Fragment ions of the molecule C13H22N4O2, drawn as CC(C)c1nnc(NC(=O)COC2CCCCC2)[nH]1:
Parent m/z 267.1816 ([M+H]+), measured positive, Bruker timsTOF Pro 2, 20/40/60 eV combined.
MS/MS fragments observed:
-----
• m_z=267.182 | rel=11
• m_z=185.105 | rel=100
• m_z=167.094 | rel=35
• m_z=139.099 | rel=21
• m_z=137.083 | rel=15
• m_z=127.099 | rel=29
• m_z=124.075 | rel=2
• m_z=123.067 | rel=3
• m_z=112.075 | rel=4
• m_z=111.067 | rel=4
• m_z=110.072 | rel=3
• m_z=85.052 | rel=3
• m_z=83.087 | rel=3
-----
Ion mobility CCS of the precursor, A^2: 172.4
